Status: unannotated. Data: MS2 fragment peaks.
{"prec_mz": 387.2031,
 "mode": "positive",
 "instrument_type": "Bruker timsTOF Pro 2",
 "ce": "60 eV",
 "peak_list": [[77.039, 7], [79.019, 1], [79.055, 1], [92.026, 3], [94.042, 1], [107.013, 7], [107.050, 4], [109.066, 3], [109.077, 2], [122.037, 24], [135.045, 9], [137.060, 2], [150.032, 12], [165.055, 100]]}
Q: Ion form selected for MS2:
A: [M+H]+
Q: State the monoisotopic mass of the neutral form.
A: 386.1954
Q: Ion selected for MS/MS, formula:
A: C20H27N4O4+
Q: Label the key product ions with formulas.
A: 165.055 C9H9O3+; 135.045 C8H7O2+; 109.066 C7H9O+; 107.050 C7H7O+; 107.013 C6H3O2+; 77.039 C6H5+
Q: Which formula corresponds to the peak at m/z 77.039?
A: C6H5+
Q: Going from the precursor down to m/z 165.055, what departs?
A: C11H18N4O
Q: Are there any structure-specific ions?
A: 135.045 = methylenedioxybenzyl or methoxybenzoyl, 77.039 = phenyl
Q: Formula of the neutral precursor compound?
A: C20H26N4O4
Q: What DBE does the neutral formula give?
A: 10
Q: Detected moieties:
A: amide, methoxy, benzene ring, pyrrolidine, pyrazole
Q: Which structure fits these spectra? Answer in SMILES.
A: COc1ccc(C(=O)N2CCCC2C(=O)NCc2cc(C)nn2C)c(OC)c1
Q: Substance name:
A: 1-(2,4-dimethoxybenzoyl)-N-[(1,3-dimethyl-1H-pyrazol-5-yl)methyl]pyrrolidine-2-carboxamide
